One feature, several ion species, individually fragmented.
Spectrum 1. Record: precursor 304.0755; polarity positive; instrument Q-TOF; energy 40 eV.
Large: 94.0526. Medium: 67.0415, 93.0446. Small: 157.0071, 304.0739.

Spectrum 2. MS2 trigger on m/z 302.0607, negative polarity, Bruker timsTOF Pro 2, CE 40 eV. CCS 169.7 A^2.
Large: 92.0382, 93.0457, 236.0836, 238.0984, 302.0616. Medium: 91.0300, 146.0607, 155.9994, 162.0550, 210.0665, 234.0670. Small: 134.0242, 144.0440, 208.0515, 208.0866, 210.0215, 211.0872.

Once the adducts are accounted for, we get 303.0682 from 304.0755 as [M+H]+, 303.0680 from 302.0607 as [M-H]-.
{"formula": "C14H13N3O3S", "fragments": "from the [M-H]- precursor, 155.9994 C5H4N2O2S-; 146.0607 C9H8NO-; 93.0457 C5H5N2-; 92.0382 C5H4N2-; 91.0300 C5H3N2-", "smiles": "O=C1CCc2cc(S(=O)(=O)Nc3cccnc3)ccc2N1"}
